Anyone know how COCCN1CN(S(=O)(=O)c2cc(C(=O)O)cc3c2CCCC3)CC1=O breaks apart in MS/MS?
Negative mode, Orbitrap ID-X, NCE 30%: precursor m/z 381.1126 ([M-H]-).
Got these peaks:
S (above 30% of base peak): 143.082 [C6H11N2O2-] 207.044 [C6H11N2O4S-]
M (5-30%): 195.048 [C10H11O2S-] 239.038 [C11H11O4S-]
W (below 5%): 175.076 [C11H11O2-] 381.112 [C17H21N2O6S-]
